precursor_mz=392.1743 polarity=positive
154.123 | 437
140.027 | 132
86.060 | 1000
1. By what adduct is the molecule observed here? [M+H]+
2. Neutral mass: 391.1663
3. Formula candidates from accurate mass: C20H26ClN3O3 (+1.9 ppm), C10H26FN7O6S (+5.3 ppm), C10H30ClN9OS2 (-8.4 ppm); 102 CHNOPSFCl formulas within 10 ppm
4. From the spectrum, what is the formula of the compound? C20H26ClN3O3
5. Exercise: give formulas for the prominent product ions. 154.123 C9H16NO+; 140.027 C7H7ClN+; 86.060 C4H8NO+
6. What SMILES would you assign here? O=C(NC1CCN(c2ccc(Cl)cc2)C1=O)C1COCCN1C1CCCC1
7. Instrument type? Bruker timsTOF Pro 2
8. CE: 60 eV
9. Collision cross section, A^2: 199.2
